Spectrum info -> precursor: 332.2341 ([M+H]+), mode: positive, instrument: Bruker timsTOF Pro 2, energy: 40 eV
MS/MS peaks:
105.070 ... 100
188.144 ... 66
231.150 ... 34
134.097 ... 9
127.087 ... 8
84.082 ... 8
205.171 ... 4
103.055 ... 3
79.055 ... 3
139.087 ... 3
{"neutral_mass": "331.2260", "precursor_ion": "C19H30N3O2+", "fragments": "231.150 C14H19N2O+, 188.144 C13H18N+, 105.070 C8H9+", "formula": "C19H29N3O2", "rdbe": "7", "groups": "alcohol, tertiary amine, urea, benzene ring, pyrrolidine", "smiles": "O=C(NCC1CCCN1CCc1ccccc1)NCC1(O)CCC1"}
